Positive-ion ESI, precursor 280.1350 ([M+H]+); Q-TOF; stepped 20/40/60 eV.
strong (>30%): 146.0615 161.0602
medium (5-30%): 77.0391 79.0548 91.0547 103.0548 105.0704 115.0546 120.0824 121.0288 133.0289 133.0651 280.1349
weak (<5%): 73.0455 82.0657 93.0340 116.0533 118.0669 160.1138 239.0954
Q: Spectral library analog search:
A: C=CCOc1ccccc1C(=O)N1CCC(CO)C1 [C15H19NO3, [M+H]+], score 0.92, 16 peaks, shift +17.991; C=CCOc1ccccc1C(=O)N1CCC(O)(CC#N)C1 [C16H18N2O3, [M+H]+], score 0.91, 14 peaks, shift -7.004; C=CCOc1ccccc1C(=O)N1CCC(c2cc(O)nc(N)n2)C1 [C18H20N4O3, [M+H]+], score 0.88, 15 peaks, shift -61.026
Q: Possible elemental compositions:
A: C15H18FNO3 (+2.3 ppm), C15H21NO2S (-5.6 ppm), C18H17NO2 (+6.4 ppm), C12H22FNO3S (-9.7 ppm); 18 CHNOPSFCl formulas within 10 ppm
Q: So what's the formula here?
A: C15H18FNO3
Q: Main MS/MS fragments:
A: 161.0602 C10H9O2+; 146.0615 C6H9FNO2+; 121.0288 C7H5O2+
Q: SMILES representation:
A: c1cccc(OCC=C)c1C(=O)N1CCC(F)(CO)C1
Q: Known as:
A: {3-fluoro-1-[2-(prop-2-en-1-yloxy)benzoyl]pyrrolidin-3-yl}methanol
